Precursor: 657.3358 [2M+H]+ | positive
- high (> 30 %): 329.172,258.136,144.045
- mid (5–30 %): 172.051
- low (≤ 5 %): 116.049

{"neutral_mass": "328.1648", "formula": "C16H20N6O2", "rdbe": "10", "groups": "amide; urea; benzene ring; piperazine", "smiles": "c1(C(=O)N2CCN(C(=O)NCC)CC2)ccc(-n2ccnn2)cc1", "instrument": "Bruker timsTOF Pro 2", "collision_energy": "stepped 20/40/60 eV", "ccs": "248.2"}
